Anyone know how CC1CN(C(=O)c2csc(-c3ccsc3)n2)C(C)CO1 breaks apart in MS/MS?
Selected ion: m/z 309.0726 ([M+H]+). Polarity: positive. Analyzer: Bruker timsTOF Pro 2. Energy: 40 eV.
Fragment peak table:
# BIG PEAKS [>30%]
193.9734 [C8H4NOS2+]
# MID-SIZE PEAKS [5-30%]
122.0061 165.9785 [C7H4NS2+]
# SMALL PEAKS [<5%]
192.9891 [C8H5N2S2+]
